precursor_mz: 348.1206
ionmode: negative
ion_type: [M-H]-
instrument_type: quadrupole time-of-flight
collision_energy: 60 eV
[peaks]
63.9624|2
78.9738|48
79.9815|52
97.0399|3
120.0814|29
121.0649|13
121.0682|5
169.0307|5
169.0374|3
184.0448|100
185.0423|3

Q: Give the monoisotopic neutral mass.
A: 349.1272
Q: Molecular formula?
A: C14H21F2N3O3S
Q: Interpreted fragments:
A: 97.0399 C4H5N2O-; 79.9815 H2NO2S-; 78.9738 HNO2S-
Q: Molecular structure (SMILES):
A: Cc1ccc(C)c(S(=O)(=O)NCCNC(=O)N(C)CC(F)F)c1
Q: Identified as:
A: 3-(2,2-difluoroethyl)-1-[2-(2,5-dimethylbenzenesulfonamido)ethyl]-3-methylurea
